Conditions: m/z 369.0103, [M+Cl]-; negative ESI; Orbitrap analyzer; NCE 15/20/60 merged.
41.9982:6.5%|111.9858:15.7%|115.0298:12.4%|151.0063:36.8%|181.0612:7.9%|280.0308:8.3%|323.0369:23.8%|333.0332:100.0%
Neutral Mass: 334.0404
Candidate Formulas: C12H9F3N2O6 (-1.1 ppm), C13H11ClN6OS (+1.6 ppm), C16H4F2N6O (-1.7 ppm), C8H6ClF3N10 (-2.6 ppm), C11H13ClFN4O3P (+3.3 ppm); 55 CHNOPSFCl formulas within 5 ppm
Formula: C13H11ClN6OS
Precursor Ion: C13H11Cl2N6OS-
Smiles: c1cc(-n2cnnn2)cc(Cl)c1C(=O)NCc1cnc(C)s1
